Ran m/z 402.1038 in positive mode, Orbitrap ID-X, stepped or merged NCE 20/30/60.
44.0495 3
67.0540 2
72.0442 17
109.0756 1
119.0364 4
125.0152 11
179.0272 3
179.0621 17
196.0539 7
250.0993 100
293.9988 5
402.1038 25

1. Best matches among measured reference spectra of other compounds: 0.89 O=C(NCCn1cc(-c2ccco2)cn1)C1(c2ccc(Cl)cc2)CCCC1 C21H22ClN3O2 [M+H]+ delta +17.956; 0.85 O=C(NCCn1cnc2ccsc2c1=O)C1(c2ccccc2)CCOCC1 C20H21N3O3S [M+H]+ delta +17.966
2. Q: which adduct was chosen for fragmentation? [M+H]+
3. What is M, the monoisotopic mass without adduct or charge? 401.0965
4. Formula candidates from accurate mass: C20H20ClN3O2S (+0.1 ppm), C13H20FNO12 (-1.1 ppm), C19H25Cl2NO2S (-4.4 ppm); 95 CHNOPSFCl formulas within 5 ppm
5. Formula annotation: C20H20ClN3O2S
6. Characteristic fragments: 125.0152 = chlorobenzyl
7. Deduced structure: O=C(NCCn1cnc2ccsc2c1=O)C1(c2ccc(Cl)cc2)CCCC1
